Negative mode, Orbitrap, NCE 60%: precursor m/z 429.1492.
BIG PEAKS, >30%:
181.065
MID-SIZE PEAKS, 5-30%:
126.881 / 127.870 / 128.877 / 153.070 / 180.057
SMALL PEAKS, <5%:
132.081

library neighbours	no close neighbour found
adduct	[M-H]-
candidate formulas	C20H20F2N6O3 (0.0 ppm), C22H26N2O5S (+0.5 ppm), C22H24ClFN4O2 (-1.6 ppm), C16H27N6O4PS (+2.9 ppm), C16H29Cl2FN4O4 (+3.5 ppm); 101 CHNOPSFCl formulas within 5 ppm
formula	C22H26N2O5S
precursor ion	C22H25N2O5S-
smiles	c1cccc2c1Oc1ccccc1C2C(=O)NCC1(OC)CCN(S(C)(=O)=O)CC1
